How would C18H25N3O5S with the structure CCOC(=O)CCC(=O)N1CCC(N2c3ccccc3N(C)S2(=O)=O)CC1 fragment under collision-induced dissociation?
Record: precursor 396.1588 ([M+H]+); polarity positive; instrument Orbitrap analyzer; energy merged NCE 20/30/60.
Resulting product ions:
101.023, 22 "C4H5O3+"
119.060, 23 "C7H7N2+"
120.068, 14 "C7H8N2+"
159.091, 50 "C10H11N2+"
187.123, 50 "C12H15N2+"
286.155, 28 "C16H20N3O2+"
350.116, 100 "C16H20N3O4S+"
396.158, 15 "C18H26N3O5S+"
